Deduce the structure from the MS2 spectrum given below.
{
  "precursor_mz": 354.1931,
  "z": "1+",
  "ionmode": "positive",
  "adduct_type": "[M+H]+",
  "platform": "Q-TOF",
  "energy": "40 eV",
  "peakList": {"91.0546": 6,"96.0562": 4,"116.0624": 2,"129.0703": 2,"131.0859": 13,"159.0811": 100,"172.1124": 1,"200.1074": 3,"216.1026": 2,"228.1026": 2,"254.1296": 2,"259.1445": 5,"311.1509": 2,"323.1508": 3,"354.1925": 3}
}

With [M+H]+ as the ion type, we get M = 354.1931 - 1.0073 = 353.1858.
Candidates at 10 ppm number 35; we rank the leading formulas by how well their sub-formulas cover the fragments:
C19H23N5O2 +1.8 ppm, 100%
C14H24ClN9 +4.3 ppm, 95%
C16H24FN5O3 -1.4 ppm, 94%
C17H28N3O3P -2.8 ppm, 94%
Going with C19H23N5O2 here - most fragments fit it, +1.8 ppm off, RDBE 11.
Working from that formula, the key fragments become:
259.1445 C15H19N2O2+, loss of C4H5N3
159.0811 C11H11O+, loss of C8H13N5O
131.0859 C10H11+, loss of C9H13N5O2
96.0562 C4H6N3+, loss of C15H18N2O2
91.0546 C7H7+, loss of C12H17N5O2; benzyl/tropylium
Fragment-to-structure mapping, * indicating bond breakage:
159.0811 *C(=O)c1ccc2c(c1)CCCC2
131.0859 *c1ccc2c(c1)CCCC2
The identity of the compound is C1c2nnc(C)n2CC(C(=O)NC)N1C(=O)c1ccc2c(c1)CCCC2, formula C19H23N5O2.
